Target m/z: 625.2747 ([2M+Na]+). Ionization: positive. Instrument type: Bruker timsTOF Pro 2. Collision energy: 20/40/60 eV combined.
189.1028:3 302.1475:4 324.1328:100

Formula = C16H19N3O3
Fragments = 324.1328 C16H19N3NaO3+, 189.1028 C11H13N2O+
Groups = amide; benzene ring
Smiles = CC(=O)NCCC(=O)Nc1ccc(-c2nc(C)c(C)o2)cc1
